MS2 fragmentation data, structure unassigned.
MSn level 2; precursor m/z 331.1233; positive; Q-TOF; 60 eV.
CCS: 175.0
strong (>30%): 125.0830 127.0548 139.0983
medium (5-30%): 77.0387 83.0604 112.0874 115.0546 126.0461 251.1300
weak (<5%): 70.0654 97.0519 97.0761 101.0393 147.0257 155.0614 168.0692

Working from [M+H]+: M = 331.1233 - 1.0073 = 330.1160 Da.
Taking C16H18N4O2S from the 66 candidates at 10 ppm (+3.0 ppm error, RDBE 10).
Fragment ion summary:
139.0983 C6H11N4+, loss of C10H8O2S
127.0548 C10H7+, loss of C6H12N4O2S
126.0461 C10H6+, loss of C6H13N4O2S
125.0830 C5H9N4+, loss of C11H10O2S
112.0874 C5H10N3+, loss of C11H9NO2S
77.0387 C6H5+, loss of C10H14N4O2S; phenyl
Final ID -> CC(C)c1nc(NS(=O)(=O)c2cccc3ccccc23)n(C)n1 | C16H18N4O2S
